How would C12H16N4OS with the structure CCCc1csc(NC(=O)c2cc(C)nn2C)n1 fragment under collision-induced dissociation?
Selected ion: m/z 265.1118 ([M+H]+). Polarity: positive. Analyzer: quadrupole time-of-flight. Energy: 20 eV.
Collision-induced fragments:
strong (above 30% of base peak): 123.0561 [C6H7N2O+],169.0438 [C7H9N2OS+],265.1124 [C12H17N4OS+]
medium (5-30%): 97.0769 [C5H9N2+],247.1024 [C12H15N4S+]
Ion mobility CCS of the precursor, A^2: 164.5
